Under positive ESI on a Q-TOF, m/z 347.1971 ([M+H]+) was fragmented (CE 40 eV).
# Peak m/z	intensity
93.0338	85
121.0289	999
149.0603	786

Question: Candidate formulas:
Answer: C19H26N2O4 (+1.6 ppm), C20H22N6 (-2.2 ppm), C16H30N2O4S (-8.1 ppm); 39 CHNOPSFCl formulas within 10 ppm
Question: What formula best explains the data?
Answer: C19H26N2O4
Question: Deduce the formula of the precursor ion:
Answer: C19H27N2O4+
Question: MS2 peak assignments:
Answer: 149.0603 C9H9O2+; 121.0289 C7H5O2+; 93.0338 C6H5O+
Question: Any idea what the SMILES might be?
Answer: C1(C(=O)NC2CCN(C(=O)c3ccc(OCC)cc3)CC2)CCCO1
Question: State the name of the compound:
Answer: (2R)-N-[1-(4-ethoxybenzoyl)piperidin-4-yl]oxolane-2-carboxamide
